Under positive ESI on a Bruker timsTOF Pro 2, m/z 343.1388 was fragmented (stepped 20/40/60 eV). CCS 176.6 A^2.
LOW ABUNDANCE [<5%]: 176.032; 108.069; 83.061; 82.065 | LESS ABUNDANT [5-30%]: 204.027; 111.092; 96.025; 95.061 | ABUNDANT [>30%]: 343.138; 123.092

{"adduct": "[M+H]+", "formula": "C15H17F3N4O2", "smiles": "CCc1nn(C)cc1CNC(=O)c1cccnc1OCC(F)(F)F"}
